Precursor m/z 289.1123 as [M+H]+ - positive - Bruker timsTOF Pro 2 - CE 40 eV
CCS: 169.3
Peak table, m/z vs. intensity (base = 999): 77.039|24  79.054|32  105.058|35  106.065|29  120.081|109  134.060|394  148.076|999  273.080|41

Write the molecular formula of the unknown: C14H16N4OS. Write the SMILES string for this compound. CN(C)c1ccc(C(=O)Nc2nnc(C3CC3)s2)cc1. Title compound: N-(5-cyclopropyl-1,3,4-thiadiazol-2-yl)-4-(dimethylamino)benzamide.
